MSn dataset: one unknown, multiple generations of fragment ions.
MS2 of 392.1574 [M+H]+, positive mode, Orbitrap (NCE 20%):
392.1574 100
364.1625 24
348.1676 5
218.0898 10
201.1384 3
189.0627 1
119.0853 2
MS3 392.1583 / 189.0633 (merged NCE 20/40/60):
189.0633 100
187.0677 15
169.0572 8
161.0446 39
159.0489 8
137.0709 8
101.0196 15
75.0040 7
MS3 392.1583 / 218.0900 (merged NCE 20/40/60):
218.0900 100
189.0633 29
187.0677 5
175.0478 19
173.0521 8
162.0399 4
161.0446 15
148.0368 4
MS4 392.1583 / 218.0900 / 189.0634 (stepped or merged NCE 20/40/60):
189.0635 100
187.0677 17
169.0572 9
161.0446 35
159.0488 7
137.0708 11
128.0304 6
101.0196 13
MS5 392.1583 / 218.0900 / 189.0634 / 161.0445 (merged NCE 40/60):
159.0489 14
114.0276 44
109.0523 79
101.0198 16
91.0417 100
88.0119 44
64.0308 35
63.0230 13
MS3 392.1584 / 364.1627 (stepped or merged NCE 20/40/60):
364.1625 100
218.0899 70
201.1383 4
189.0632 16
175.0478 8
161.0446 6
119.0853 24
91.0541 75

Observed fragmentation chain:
C20H21F3N3O2+, minus C12H13NO2 gives C8H8F3N2+
C20H21F3N3O2+, minus C11H10O2 gives C9H11F3N3+, minus CH3N gives C8H8F3N2+, minus CH2N gives C7H6F3N+
C20H21F3N3O2+, minus CO gives C19H21F3N3O+
What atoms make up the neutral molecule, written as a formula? C20H20F3N3O2
What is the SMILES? CCC(C(=O)N1CCN(c2ccnc(C(F)(F)F)c2)C(=O)C1)c1ccccc1
Library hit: 4-(2-Phenylbutanoyl)-1-[2-(trifluoromethyl)pyridin-4-yl]piperazin-2-one
